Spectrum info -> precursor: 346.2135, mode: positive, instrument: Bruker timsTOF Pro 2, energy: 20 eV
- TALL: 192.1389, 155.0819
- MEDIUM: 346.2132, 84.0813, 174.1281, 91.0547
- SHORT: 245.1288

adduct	[M+H]+
neutral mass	345.2052
precursor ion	C19H28N3O3+
fragments	192.1389 C12H18NO+; 155.0819 C7H11N2O2+; 84.0813 C5H10N+
diagnostic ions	91.0547 = benzyl/tropylium, 84.0813 = tetrahydropyridinium (piperidine type)
formula	C19H27N3O3
rdbe	8
groups	lactam; urea; benzene ring; piperidine
smiles	O=C1NCCCCC1NC(=O)N1CCC(OCc2ccccc2)CC1
